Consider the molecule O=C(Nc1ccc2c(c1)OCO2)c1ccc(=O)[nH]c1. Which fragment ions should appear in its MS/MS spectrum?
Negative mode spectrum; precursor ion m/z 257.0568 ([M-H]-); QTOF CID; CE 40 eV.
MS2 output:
[90.0358, 4],[93.0209, 8],[93.0341, 6],[94.0293, 100],[107.0375, 5],[108.0444, 5],[134.0234, 6]
